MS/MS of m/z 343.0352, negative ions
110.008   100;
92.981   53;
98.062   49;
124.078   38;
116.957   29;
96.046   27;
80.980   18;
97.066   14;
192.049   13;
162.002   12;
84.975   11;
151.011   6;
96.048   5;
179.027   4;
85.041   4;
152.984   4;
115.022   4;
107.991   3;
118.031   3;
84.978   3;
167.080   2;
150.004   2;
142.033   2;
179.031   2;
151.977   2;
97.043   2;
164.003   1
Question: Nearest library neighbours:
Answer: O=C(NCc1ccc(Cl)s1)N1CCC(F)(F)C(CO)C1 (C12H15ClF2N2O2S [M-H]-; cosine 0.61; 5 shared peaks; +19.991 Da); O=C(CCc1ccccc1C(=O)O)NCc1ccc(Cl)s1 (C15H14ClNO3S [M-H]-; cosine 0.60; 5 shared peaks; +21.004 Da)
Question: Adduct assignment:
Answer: [M-H]-
Question: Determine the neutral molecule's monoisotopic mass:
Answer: 344.0420
Question: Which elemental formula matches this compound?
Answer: C14H17ClN2O2S2
Question: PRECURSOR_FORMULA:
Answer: C14H16ClN2O2S2-
Question: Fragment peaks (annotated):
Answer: 110.008 C5H4NS-, 98.062 C5H8NO-, 92.981 C5HS-
Question: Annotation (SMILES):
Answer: C1SCN(C(=O)C2CCC2)C1C(=O)NCc1ccc(Cl)s1
Question: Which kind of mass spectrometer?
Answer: Bruker timsTOF Pro 2
Question: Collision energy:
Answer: 60 eV
Question: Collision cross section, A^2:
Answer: 177.8
